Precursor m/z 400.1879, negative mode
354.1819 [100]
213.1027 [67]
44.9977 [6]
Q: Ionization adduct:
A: [M+HCOO]-
Q: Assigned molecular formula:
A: C20H25N3O3
Q: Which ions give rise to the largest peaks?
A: 354.1819 C20H24N3O3-, 213.1027 C13H13N2O-
Q: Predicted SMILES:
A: Cc1cccc(Oc2ccc(NC(=O)NC3(C)CCOCC3)cn2)c1C
Q: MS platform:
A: Orbitrap ID-X
Q: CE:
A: NCE 20%
